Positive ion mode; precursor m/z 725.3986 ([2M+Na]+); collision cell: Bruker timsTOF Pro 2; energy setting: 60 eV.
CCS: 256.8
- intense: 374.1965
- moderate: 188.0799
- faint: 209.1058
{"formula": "C20H25N5O", "fragments": "209.1058 C12H14N2Na+; 188.0799 C8H11N3NaO+", "smiles": "CC(CNC(=O)N1CCCn2c(cc3ccccc32)C1)Cn1cccn1"}
